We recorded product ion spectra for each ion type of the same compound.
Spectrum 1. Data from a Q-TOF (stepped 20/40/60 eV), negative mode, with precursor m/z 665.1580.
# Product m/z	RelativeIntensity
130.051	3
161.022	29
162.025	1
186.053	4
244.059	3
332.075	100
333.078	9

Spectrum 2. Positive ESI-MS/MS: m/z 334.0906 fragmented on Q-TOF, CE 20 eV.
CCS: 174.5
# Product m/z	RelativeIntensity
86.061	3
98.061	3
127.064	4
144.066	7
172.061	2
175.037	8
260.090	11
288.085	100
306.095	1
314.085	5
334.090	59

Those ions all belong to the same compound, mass 333.0826 from 665.1580 as [2M-H]-; 333.0833 from 334.0906 as [M+H]+.
formula: C14H14F3NO5
fragments: from the [2M-H]- precursor, 332.075 C14H13F3NO5-; 186.053 C9H7F3N-; 161.022 C7H4F3O-
smiles: O=C(O)C1CN(C(=O)COc2ccc(C(F)(F)F)cc2)CCO1
name: 4-{2-[4-(trifluoromethyl)phenoxy]acetyl}morpholine-2-carboxylic acid
